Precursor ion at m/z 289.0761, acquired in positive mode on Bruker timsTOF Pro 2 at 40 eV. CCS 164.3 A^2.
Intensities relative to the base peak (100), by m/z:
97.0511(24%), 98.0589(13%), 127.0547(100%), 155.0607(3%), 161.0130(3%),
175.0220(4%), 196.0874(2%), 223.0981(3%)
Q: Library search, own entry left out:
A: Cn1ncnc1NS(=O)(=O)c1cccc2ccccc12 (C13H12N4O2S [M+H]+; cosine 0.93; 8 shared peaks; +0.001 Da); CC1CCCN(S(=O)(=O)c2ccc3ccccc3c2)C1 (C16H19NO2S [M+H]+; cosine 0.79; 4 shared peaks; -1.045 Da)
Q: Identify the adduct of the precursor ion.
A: [M+H]+
Q: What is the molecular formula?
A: C13H12N4O2S
Q: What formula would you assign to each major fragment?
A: 175.0220 C10H7OS+; 127.0547 C10H7+; 97.0511 C3H5N4+
Q: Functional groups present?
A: sulfonamide; benzene ring
Q: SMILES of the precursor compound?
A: n1cnn(C)c1NS(=O)(=O)c1ccc2ccccc2c1
